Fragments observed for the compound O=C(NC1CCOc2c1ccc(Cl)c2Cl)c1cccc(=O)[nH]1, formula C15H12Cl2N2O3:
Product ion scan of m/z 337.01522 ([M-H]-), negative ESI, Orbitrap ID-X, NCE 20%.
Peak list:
m/z, Abundance, ion
61.98788, 4, 
94.02942, 8, C5H4NO-
137.03520, 71, C6H5N2O2-
160.95622, 10, C6H3Cl2O-
273.00687, 2, C13H6ClN2O3-
308.98379, 71, C13H7Cl2N2O3-
337.01520, 100, C15H11Cl2N2O3-
